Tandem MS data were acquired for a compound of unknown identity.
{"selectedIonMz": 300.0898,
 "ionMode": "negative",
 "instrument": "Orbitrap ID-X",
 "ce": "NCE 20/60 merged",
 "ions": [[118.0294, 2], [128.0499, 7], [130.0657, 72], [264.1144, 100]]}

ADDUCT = [M+Cl]-
NEUTRAL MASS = 265.1215
PRECURSOR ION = C16H15ClN3O-
FRAGMENTS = 264.1144 C16H14N3O-, 130.0657 C9H8N-, 128.0499 C9H6N-
NEUTRAL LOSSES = ClH (hydrogen chloride) to 264.1144
FORMULA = C16H15N3O
RDBE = 11
GROUPS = amide, nitrile, benzene ring, pyridine
SMILES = Cc1ccncc1NC(=O)C(C)c1cccc(C#N)c1
